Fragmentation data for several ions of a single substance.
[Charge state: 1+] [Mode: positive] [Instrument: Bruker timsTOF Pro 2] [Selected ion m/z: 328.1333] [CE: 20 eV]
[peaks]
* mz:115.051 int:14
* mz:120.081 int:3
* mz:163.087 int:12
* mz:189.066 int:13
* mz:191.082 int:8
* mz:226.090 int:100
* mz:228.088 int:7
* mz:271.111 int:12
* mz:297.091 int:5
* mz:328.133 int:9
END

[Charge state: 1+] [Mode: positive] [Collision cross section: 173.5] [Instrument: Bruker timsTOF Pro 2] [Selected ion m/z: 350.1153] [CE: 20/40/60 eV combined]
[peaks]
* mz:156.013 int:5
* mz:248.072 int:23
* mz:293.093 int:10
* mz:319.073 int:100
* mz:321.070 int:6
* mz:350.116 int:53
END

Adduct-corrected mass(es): 327.1260 from 328.1333 as [M+H]+; 327.1261 from 350.1153 as [M+Na]+.
Neutral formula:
C14H21N3O4S
What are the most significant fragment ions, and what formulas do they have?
from the [M+H]+ precursor, 271.111 C12H19N2O3S+; 226.090 C11H16NO2S+; 189.066 C10H9N2O2+; 163.087 C9H11N2O+; 115.051 C4H7N2O2+
SMILES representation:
CNC(=O)NC(=O)CNc1cccc(CS(=O)(=O)C(C)C)c1
